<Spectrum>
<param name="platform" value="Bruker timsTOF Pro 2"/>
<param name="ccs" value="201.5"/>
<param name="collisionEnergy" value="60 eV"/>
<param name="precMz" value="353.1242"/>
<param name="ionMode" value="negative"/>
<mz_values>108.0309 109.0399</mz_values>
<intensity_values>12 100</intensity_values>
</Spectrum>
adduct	[M-H]-
formula	C18H18N4O4
fragments	109.0399 C5H5N2O-
groups	amide; methoxy; benzene ring; pyridine
smiles	C(CCC(=O)Nc1ccncc1O)c1nc(-c2ccc(OC)cc2)no1
